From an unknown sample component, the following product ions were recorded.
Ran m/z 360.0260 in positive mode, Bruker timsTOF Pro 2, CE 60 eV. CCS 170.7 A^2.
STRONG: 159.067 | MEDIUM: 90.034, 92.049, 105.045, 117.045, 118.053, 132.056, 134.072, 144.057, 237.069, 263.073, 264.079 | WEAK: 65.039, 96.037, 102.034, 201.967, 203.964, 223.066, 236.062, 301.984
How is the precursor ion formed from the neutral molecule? [M+H]+. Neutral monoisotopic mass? 359.0182. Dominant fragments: 263.073 C15H8FN4+; 159.067 C8H7N4+; 144.057 C8H6N3+. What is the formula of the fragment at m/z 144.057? C8H6N3+. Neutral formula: C15H11BrFN5. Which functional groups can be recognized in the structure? guanidine, benzene ring, imidazole, aryl fluoride, aryl bromide. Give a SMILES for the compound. NC1=Nc2nc3ccccc3n2C(c2ccc(F)c(Br)c2)N1.
